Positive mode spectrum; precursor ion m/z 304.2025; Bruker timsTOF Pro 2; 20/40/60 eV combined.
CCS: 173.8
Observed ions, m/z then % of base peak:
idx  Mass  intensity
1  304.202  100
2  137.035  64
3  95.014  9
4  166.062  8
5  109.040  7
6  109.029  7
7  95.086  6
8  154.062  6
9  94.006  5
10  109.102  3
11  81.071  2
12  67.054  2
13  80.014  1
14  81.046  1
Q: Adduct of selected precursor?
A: [M+H]+
Q: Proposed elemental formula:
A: C17H25N3O2
Q: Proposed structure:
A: Cn1nc(C(=O)N2CCCC3(CCCCCC3)C2)ccc1=O
